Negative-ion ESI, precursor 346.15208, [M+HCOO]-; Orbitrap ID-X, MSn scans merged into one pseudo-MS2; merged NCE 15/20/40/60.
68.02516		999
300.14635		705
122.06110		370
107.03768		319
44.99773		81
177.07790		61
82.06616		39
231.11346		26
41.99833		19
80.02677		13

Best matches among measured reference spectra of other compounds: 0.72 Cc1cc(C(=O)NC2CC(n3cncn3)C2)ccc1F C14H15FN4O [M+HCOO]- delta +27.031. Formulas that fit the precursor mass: C15H19N5O2 (0.0 ppm), C7H21ClFN9O (-0.9 ppm), C9H25Cl2N7 (-3.2 ppm), C14H23NO6 (+4.4 ppm); 11 CHNOPSFCl formulas within 5 ppm. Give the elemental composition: C15H19N5O2. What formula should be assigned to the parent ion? C16H20N5O4-. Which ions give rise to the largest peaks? 300.14635 C15H18N5O2-, 122.06110 C7H8NO-, 68.02516 C2H2N3-. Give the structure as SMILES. C1CC(Cn2cncn2)N(C(=O)Nc2cccc(OC)c2)C1.
